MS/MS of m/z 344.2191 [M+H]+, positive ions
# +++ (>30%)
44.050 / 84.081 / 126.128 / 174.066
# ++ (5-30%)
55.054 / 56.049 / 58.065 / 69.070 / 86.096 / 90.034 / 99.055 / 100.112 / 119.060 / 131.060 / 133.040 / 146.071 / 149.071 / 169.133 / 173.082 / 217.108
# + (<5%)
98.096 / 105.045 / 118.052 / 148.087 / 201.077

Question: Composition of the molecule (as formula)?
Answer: C17H25N7O
Question: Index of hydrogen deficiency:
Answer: 9
Question: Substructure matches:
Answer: tertiary amine, urea, benzene ring, piperidine
Question: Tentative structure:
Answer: Cc1nnnn1-c1cccc(NC(=O)NCCN2CCC(C)CC2)c1
Question: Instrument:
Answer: Orbitrap ID-X
Question: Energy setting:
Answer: NCE 60%
